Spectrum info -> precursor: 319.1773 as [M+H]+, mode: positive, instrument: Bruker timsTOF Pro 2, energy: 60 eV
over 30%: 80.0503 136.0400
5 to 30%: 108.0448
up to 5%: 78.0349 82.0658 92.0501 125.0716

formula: C16H22N4O3
smiles: CCOc1nccc(C)c1C(=O)N1CCC2C(C1)NC(=O)N2C
